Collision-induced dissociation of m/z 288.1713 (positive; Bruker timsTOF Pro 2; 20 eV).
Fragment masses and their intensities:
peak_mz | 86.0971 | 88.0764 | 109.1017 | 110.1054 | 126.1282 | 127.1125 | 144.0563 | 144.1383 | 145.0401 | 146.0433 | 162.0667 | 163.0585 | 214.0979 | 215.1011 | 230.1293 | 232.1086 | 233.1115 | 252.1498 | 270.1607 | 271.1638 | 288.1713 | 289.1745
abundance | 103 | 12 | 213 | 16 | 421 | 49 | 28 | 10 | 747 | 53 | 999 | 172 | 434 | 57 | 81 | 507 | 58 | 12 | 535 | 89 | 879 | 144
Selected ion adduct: [M+H]+. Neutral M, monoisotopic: 287.1634. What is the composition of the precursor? C16H22N3O2+. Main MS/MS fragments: 270.1607 C16H20N3O+, 232.1086 C12H14N3O2+, 214.0979 C12H12N3O+, 162.0667 C8H8N3O+, 145.0401 C8H5N2O+. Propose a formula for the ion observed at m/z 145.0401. C8H5N2O+. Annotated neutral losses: H2O (water) to 270.1607. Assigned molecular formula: C16H21N3O2. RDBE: 8. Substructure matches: amide, pyridine. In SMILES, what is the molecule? O1C(C)(C)CC(NC(=O)c2c[nH]c3cccnc23)C1(C)C. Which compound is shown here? N-(2,2,5,5-tetramethyloxolan-3-yl)-1H-pyrrolo[3,2-b]pyridine-3-carboxamide.
